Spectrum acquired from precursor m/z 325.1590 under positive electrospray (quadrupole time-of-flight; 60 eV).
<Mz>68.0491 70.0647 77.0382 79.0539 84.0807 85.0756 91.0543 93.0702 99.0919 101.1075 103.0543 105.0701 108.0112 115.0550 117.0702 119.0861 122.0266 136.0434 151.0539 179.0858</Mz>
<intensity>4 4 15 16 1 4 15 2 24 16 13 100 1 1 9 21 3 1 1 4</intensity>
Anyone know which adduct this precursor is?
[M+H]+
Which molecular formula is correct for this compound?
C16H24N2O3S
Annotated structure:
Cc1ccc(CCC(=O)N2CCCN(S(C)(=O)=O)CC2)cc1
